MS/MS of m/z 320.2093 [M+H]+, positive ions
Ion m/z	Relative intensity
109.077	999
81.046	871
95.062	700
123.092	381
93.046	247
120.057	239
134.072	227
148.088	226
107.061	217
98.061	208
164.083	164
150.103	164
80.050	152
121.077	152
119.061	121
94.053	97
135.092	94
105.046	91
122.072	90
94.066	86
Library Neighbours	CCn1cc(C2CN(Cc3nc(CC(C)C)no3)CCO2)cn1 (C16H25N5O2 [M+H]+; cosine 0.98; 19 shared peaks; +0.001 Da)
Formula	C16H25N5O2
Smiles	O1CCN(Cc2nc(C(C)(C)C)no2)CC1c1cnn(CC)c1
Name	4-[(3-tert-butyl-1,2,4-oxadiazol-5-yl)methyl]-2-(1-ethyl-1H-pyrazol-4-yl)morpholine
Instrument	Bruker timsTOF Pro 2
Collision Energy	60 eV
